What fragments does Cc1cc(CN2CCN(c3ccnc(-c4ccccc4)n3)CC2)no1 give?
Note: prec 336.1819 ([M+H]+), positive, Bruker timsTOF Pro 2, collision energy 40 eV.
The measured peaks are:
mz|int
81.045|38
106.064|5
174.104|16
186.103|100
187.088|5
187.113|8
196.089|20
200.080|5
237.125|5
242.166|78
256.151|5
282.140|13
